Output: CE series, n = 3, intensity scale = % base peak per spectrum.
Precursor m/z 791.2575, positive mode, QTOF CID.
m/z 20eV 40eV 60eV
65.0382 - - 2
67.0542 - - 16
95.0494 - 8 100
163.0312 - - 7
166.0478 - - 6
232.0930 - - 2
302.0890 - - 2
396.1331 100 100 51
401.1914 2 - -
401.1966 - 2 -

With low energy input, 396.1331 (C19H18F4N3O2+) is the prominent product ion; with high energy input, 95.0494 (C6H7O+) is.
Q: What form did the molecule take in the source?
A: [2M+H]+
Q: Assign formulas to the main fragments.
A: 396.1331 C19H18F4N3O2+; 95.0494 C6H7O+; 67.0542 C5H7+
Q: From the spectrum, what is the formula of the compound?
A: C19H17F4N3O2
Q: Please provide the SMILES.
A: C(#CC(=O)N1CCC(c2nc(-c3cccc(F)c3)no2)(C(F)(F)F)C1)C(C)C
